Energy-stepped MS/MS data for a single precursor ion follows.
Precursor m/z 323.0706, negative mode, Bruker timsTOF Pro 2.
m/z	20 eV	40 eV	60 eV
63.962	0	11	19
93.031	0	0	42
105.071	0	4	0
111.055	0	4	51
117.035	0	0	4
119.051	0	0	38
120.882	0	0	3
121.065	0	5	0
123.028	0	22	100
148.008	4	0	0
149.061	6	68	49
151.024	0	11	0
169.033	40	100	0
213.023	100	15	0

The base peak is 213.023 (C9H9O4S-) when the collision energy is low and 123.028 (C7H7S-) when it is high.
- What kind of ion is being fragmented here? [M-H]-
- Major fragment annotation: 213.023 C9H9O4S-, 169.033 C8H9O2S-, 151.024 C8H7OS-, 149.061 C9H9O2-, 123.028 C7H7S-, 119.051 C8H7O-, 111.055 C5H7N2O-, 63.962 O2S-
- Formula: C14H16N2O5S
- Structural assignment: c1(CC)oncc1NS(=O)(=O)c1cc(C)c(C)c(C(=O)O)c1
- Compound: 5-[(5-ethyl-1,2-oxazol-4-yl)sulfamoyl]-2,3-dimethylbenzoic acid
